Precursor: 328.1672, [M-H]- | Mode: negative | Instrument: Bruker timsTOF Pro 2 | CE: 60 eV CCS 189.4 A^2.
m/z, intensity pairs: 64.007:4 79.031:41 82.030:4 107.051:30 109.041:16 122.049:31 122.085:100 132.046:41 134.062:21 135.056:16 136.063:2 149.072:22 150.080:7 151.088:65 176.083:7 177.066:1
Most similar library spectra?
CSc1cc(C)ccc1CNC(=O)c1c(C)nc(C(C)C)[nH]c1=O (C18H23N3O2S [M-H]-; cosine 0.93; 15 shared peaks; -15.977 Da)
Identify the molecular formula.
C18H23N3O3
Can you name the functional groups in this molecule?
amide; methoxy; benzene ring; pyrimidine
Structure, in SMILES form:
c1(C)ccc(CNC(=O)c2c(C)nc(C(C)C)[nH]c2=O)c(OC)c1
